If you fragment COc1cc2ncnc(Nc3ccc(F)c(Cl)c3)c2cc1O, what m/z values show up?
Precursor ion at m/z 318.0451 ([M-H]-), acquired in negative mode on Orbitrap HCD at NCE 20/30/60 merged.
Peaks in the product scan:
- 30-100%: 303.0204 [C14H7ClFN3O2-], 318.0438 [C15H10ClFN3O2-]
- 5-30%: 184.0437, 246.0233, 274.0181 [C13H6ClFN3O-], 275.0259, 302.0128 [C14H6ClFN3O2-]
- 0-5%: 105.0216, 168.9970, 238.0415 [C13H5FN3O-], 239.0491, 266.0362 [C14H5FN3O2-]
